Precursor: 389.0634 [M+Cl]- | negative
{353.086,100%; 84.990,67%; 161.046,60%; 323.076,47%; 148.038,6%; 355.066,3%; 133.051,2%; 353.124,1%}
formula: C15H13F3N4O3
neutral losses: ClH (hydrogen chloride) to 353.086
groups: alcohol; benzene ring; pyrimidine; trifluoromethyl
smiles: c1(OC(F)(F)F)ccccc1C(CO)Nc1ncnc2onc(C)c12
instrument: Orbitrap ID-X
collision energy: merged NCE 15/20/60
